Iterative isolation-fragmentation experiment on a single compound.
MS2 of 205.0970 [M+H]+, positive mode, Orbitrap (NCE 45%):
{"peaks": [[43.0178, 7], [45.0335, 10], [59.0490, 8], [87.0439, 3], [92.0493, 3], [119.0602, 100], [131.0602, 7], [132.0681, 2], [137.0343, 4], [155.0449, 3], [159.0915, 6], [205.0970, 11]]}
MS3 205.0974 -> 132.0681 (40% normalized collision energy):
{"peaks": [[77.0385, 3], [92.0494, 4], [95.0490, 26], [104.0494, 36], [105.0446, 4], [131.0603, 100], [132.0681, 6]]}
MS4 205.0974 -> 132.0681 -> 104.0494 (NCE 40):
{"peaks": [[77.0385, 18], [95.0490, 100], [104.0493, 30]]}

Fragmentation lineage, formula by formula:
C11H13N2O2+ -(C3H5O2)-> C8H8N2+ -(CH2N)-> C7H6N+
Formula	C11H12N2O2
Smiles	C(=O)(O)C(C)Cn1cnc2ccccc21
